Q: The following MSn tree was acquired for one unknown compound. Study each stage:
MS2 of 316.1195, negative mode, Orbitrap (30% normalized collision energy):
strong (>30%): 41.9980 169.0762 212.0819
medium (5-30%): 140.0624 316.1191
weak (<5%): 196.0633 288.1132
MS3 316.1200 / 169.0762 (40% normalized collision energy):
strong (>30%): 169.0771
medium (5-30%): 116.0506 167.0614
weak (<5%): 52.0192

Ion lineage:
C18H14N5O-, minus C7H5N3O gives C11H9N2-
Ion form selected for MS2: [M-H]-
Give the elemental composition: C18H15N5O
Compound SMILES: O=C(NN=Cc1cccnc1)c1[nH]nc2c1CCc1ccccc1-2
